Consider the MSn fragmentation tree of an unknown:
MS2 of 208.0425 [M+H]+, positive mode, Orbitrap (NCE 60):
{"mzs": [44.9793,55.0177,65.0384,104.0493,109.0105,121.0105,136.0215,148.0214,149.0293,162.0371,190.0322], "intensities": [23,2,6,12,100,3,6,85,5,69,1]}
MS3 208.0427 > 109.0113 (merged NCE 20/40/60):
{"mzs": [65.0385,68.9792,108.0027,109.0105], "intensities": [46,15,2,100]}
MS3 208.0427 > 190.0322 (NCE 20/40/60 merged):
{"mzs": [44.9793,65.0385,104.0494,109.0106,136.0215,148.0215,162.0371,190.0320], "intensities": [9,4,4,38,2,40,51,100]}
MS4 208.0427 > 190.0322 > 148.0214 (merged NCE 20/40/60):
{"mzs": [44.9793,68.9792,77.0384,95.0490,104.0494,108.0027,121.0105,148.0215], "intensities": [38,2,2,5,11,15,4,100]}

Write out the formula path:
C10H10NO2S+ -(H2O)-> C10H8NOS+ -(C2H2O)-> C8H6NS+
FORMULA: C10H9NO2S
SMILES: O=C(O)CCc1nc2ccccc2s1
